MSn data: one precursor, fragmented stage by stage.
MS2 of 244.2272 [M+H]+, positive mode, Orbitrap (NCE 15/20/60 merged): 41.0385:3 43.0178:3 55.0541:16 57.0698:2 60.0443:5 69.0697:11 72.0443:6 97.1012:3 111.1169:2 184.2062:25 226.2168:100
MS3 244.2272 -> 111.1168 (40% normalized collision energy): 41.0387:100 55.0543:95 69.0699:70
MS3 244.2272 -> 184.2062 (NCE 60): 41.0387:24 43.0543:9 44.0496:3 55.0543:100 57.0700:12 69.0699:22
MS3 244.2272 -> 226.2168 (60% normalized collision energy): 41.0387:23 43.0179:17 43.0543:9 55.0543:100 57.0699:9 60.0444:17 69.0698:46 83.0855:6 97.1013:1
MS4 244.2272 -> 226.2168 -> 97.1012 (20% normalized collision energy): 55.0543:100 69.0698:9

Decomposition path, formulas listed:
C14H30NO2+ -(C6H15NO2)-> C8H15+
C14H30NO2+ -(C2H4O2)-> C12H26N+
C14H30NO2+ -(H2O)-> C14H28NO+ -(C7H15NO)-> C7H13+
Q: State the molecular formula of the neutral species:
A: C14H29NO2
Q: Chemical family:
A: Alcohols and polyols
Q: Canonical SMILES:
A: CC(=O)NCCCCCCCCCC(C)(C)O
